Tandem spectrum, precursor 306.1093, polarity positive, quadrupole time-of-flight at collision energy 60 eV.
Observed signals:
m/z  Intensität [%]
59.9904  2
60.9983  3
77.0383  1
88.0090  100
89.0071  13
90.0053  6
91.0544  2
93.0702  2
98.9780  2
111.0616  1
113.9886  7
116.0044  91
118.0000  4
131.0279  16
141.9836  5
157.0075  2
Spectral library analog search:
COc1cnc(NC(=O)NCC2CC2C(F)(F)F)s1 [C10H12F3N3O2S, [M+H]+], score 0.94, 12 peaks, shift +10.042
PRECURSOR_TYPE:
[M+H]+
Write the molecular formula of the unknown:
C12H17F2N3O2S
Neutral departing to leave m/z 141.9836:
C8H16F2N
Functional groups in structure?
methoxy, urea, thiazole
Propose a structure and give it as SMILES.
COc1cnc(NC(=O)NCCC2CCC(F)(F)C2)s1
